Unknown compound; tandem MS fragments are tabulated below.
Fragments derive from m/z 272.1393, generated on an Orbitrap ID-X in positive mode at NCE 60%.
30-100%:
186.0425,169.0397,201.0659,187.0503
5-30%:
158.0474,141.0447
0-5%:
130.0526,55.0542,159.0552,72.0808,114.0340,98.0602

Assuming [M+H]+, what neutral mass results? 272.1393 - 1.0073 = 271.1320 Da.
Formula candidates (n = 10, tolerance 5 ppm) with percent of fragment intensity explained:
C15H17N3O2 -0.2 ppm, 100%
C7H19ClFN7O -1.3 ppm, 57%
C12H21ClF3N +2.1 ppm, 2%
C8H17N9S -2.7 ppm, 3%
C10H18ClN7 +3.0 ppm, 2%
On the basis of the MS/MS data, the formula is C15H17N3O2 (-0.2 ppm; 9 rings and double bonds).
Assign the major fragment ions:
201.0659 C11H9N2O2+, loss of pyrrolidine (C4H9N)
187.0503 C10H7N2O2+, loss of C5H11N
186.0425 C10H6N2O2+, loss of C5H12N
169.0397 C10H5N2O+, loss of C5H13NO
158.0474 C9H6N2O+, loss of C6H12NO
Annotation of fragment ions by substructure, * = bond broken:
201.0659 *C(=O)Nc1ccc2nc(OC)ccc2c1
187.0503 *Oc1ccc2cc(NC(*)=O)ccc2n1
186.0425 *Oc1ccc2cc(NC(*)=O)ccc2n1
169.0397 *C(=O)Nc1ccc2nc(*)ccc2c1
Confirmed: COc1ccc2cc(NC(=O)N3CCCC3)ccc2n1 (C15H17N3O2).
